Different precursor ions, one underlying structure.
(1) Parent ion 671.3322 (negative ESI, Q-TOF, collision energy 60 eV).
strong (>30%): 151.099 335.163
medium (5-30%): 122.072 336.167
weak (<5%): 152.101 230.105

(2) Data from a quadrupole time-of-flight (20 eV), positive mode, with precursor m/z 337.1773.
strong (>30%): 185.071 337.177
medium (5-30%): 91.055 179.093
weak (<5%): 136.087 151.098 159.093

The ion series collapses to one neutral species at 336.1697 from 671.3322 as [2M-H]-; 336.1700 from 337.1773 as [M+H]+.
1. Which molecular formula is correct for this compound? C18H20N6O
2. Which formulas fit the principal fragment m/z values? from the [2M-H]- precursor, 335.163 C18H19N6O-, 230.105 C11H12N5O-, 151.099 C7H11N4-, 122.072 C6H8N3-
3. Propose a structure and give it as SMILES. C1CN(C(=O)c2cnn(Cc3ccccc3)c2)CC1c1n[nH]c(C)n1
